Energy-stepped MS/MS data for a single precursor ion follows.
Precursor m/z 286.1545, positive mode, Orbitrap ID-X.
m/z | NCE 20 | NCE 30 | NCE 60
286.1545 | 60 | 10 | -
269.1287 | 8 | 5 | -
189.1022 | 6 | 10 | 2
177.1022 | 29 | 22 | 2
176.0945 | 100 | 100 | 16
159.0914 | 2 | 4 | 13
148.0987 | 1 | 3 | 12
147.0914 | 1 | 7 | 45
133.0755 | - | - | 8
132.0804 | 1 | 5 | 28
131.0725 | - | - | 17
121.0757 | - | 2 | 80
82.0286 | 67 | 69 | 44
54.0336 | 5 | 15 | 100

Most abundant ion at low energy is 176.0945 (C10H12N2O+); at high energy it is 54.0336 (C3H4N+).
{"adduct": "[M+H]+", "fragments": "177.1022 C10H13N2O+; 176.0945 C10H12N2O+; 159.0914 C10H11N2+; 148.0987 C9H12N2+; 147.0914 C9H11N2+; 132.0804 C9H10N+; 131.0725 C9H9N+; 121.0757 C7H9N2+", "formula": "C16H19N3O2", "smiles": "c1(NCc2conc2CC)ccc2c(c1)CCCC(=O)N2"}
